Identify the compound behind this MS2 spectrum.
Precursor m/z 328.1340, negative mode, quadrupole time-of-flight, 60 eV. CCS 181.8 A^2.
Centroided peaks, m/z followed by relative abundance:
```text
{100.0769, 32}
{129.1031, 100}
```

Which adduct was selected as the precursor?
[M+HCOO]-
MolecularFormula:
C13H21N3O2S
Compound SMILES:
CC(C)C(=O)NCCNC(=O)NCCc1cccs1
